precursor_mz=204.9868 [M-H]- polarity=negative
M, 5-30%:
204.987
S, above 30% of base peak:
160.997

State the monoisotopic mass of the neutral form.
205.9946
Which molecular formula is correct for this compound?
C8H5ClF2O2
Formula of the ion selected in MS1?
C8H4ClF2O2-
Product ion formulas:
160.997 C7H4ClF2-
Identify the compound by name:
2-(3-chlorophenyl)-2,2-difluoroacetic acid
Structure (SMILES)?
c1(Cl)cccc(C(F)(F)C(=O)O)c1
Which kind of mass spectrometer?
Orbitrap ID-X
Collision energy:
NCE 15%
